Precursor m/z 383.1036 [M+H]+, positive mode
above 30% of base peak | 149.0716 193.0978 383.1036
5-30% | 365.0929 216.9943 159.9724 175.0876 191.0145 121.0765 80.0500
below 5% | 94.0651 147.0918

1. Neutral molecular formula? C17H20Cl2N4O2
2. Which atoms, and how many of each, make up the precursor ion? C17H21Cl2N4O2+
3. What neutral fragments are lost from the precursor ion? H2O (water) to 365.0929
4. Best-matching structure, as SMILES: CC1Cc2c(nn(C)c2C(=O)N(C)Cc2ncc(Cl)cc2Cl)C(C)O1
5. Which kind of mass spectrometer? Bruker timsTOF Pro 2
6. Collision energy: 20/40/60 eV combined
7. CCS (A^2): 190.9
